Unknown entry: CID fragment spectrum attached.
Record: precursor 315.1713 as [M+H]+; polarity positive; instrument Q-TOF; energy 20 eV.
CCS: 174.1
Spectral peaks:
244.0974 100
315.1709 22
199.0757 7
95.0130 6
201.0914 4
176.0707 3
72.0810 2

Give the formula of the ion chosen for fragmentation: C18H23N2O3+. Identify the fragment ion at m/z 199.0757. C13H11O2+. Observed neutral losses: C4H9N (pyrrolidine) to 244.0974. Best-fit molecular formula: C18H22N2O3. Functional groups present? amide, methoxy, tertiary amine, benzene ring, pyrrolidine, furan. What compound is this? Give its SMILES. COc1cccc(C(CNC(=O)c2ccco2)N2CCCC2)c1.
